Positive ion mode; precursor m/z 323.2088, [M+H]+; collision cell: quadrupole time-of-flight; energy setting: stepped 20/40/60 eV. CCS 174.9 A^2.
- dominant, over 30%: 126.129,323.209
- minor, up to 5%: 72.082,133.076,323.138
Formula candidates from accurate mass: C13H27FN4O4 (-0.3 ppm), C14H31N2O4P (-1.9 ppm), C15H31ClN2O3 (-2.5 ppm), C16H26N4O3 (+3.2 ppm), C11H27ClN8O (+5.9 ppm); 17 CHNOPSFCl formulas within 10 ppm. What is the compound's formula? C16H26N4O3. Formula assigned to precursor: C16H27N4O3+. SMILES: Cc1noc(C2CC(O)CN2C(=O)C(C)N2CCCCCC2)n1.
